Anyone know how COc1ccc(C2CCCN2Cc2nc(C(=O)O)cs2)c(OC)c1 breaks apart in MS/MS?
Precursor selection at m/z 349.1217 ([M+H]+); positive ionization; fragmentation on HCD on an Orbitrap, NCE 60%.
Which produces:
mass/charge | Relative intensity | Ion
55.054 | 64 | C4H7+
82.065 | 454 | C5H8N+
91.054 | 111 | C7H7+
111.985 | 64 | C4H2NOS+
121.065 | 556 | C8H9O+
129.996 | 103 | C4H4NO2S+
137.060 | 124 | C8H9O2+
139.075 | 133 | C8H11O2+
141.996 | 165 | C5H4NO2S+
145.065 | 54 | C10H9O+
151.075 | 999 | C9H11O2+
160.006 | 95 | 
160.088 | 170 | C11H12O+
161.060 | 112 | C10H9O2+
176.083 | 147 | C11H12O2+
191.107 | 230 | C12H15O2+
